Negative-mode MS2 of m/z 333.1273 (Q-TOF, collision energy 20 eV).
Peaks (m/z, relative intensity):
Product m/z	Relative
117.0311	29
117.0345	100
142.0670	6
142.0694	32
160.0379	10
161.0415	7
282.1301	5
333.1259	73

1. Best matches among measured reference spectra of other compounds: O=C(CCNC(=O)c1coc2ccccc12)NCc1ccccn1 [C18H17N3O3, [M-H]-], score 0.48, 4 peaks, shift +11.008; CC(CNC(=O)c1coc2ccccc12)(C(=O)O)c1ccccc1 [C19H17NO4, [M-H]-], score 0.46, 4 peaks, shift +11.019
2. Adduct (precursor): [M-H]-
3. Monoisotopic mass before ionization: 334.1351
4. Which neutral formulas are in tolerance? C17H22N2O3S (-1.6 ppm), C15H16F2N6O (-2.4 ppm), C10H25ClFN4O3P (+2.7 ppm), C17H19F5O (-3.1 ppm), C18H20F2N2S (+9.1 ppm); 61 CHNOPSFCl formulas within 10 ppm
5. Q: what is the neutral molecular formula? C17H22N2O3S
6. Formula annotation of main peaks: 142.0694 C7H12NS-, 117.0345 C8H5O-
7. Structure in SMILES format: CC(C)(CNC(=O)c1cc2ccccc2o1)N1CCS(=O)CC1
8. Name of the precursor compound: N-[2-methyl-2-(1-oxo-1lambda4-thiomorpholin-4-yl)propyl]-1-benzofuran-2-carboxamide
